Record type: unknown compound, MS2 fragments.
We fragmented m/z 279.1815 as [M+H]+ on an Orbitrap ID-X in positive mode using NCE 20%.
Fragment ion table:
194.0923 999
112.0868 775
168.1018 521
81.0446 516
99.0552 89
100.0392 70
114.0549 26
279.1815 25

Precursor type [M+H]+; M(neutral) = 279.1815 - 1.0073 = 278.1742 Da.
Within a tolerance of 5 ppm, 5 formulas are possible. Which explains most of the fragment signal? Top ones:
C14H22N4O2 -0.2 ppm, 100%
C14H30OS2 +1.5 ppm, 0%
C9H23ClN8 +2.9 ppm, 77%
C11H23FN4O3 -4.3 ppm, 32%
C13H26O6 +4.6 ppm, 0%
Evidence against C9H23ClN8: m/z 99.0552 is matched only by C4H7N2O+ from C14H22N4O2.
Top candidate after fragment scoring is C14H22N4O2 at -0.2 ppm with RDBE 6.
Peak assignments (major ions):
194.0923 C9H12N3O2+, loss of C5H11N
168.1018 C9H14NO2+, loss of C5H9N3
112.0868 C5H10N3+, loss of C9H13NO2
99.0552 C4H7N2O+, loss of C10H16N2O
81.0446 C4H5N2+, loss of C10H18N2O2
The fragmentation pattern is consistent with O=C(CCC(=O)NC1CCCC1)N(C)Cc1ccn[nH]1, formula C14H22N4O2.
A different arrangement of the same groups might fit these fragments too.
